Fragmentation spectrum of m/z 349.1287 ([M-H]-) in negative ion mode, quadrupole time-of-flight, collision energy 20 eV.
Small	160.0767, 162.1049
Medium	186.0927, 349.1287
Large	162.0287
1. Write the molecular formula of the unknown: C17H17F3N4O
2. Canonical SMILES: CC(Nc1nccc(C(F)(F)F)n1)c1ccc(NC(=O)C2CC2)cc1
